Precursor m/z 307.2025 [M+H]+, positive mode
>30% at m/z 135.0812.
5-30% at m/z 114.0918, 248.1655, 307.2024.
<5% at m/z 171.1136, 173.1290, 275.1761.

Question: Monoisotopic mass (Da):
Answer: 306.1943
Question: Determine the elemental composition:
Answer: C17H26N2O3
Question: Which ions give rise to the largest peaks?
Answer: 248.1655 C15H22NO2+; 173.1290 C8H17N2O2+; 171.1136 C8H15N2O2+; 135.0812 C9H11O+; 114.0918 C6H12NO+
Question: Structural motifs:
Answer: amide, methoxy, tertiary amine, benzene ring, pyrrolidine
Question: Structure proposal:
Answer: CNC(=O)C1(COC)CCCN1Cc1ccc(C)c(OC)c1
Question: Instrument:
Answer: Bruker timsTOF Pro 2
Question: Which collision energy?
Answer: 20 eV
Question: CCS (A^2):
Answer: 176.2
